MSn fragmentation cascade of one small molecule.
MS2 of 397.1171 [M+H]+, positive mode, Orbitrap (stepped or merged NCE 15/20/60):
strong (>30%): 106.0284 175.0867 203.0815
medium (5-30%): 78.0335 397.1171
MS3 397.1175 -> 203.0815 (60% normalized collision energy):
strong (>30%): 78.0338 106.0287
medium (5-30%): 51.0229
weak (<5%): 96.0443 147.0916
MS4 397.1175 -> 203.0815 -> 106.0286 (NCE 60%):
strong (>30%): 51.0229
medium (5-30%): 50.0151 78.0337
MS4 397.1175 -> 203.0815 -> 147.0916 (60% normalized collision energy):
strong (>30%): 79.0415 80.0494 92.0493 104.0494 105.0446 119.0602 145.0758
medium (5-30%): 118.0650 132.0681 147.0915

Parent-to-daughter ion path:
C19H18ClN6O2+ -(C8H7ClN4)-> C11H11N2O2+ -(C5H7NO)-> C6H4NO+
C19H18ClN6O2+ -(C8H7ClN4)-> C11H11N2O2+ -(C2O2)-> C9H11N2+
{"formula": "C19H17ClN6O2", "smiles": "O=C(Nc1ccn(-c2ncccc2Cl)n1)C1CCCN1C(=O)c1ccncc1", "name": "N-[1-(3-chloropyridin-2-yl)-1H-pyrazol-3-yl]-1-(pyridine-4-carbonyl)pyrrolidine-2-carboxamide"}
